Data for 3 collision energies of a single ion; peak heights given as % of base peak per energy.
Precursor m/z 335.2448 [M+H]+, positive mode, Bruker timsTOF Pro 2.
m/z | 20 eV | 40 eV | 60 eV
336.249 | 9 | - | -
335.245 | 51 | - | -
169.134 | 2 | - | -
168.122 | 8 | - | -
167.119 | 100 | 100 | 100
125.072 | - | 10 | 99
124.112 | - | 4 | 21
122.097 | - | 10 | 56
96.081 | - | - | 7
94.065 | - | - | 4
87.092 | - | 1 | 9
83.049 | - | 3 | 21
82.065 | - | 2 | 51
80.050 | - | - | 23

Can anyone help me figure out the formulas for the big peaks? 167.119 C9H15N2O+, 125.072 C6H9N2O+, 124.112 C8H14N+, 122.097 C8H12N+, 83.049 C5H7O+, 82.065 C5H8N+, 80.050 C5H6N+
Write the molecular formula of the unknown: C18H30N4O2
Identify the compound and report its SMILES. CC1CC1C(=O)N1CCN(C(=O)NCC2CCN(C3CC3)C2)CC1
